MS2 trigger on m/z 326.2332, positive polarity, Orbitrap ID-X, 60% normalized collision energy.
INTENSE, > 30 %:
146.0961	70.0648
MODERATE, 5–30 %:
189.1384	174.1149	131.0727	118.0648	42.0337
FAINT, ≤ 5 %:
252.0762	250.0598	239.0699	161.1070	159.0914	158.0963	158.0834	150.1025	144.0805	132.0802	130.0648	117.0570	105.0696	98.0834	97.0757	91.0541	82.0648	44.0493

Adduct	[M+H]+
Precursor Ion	C19H28N5+
Fragments	174.1149 C11H14N2+, 146.0961 C10H12N+, 70.0648 C4H8N+
Formula	C19H27N5
Rdbe	9
Groups	tertiary amine; aniline nitrogen; benzene ring; piperazine
Smiles	Cc1ccccc1N1CCN(CCc2nnc3n2CCCC3)CC1
Name	Dapiprazole
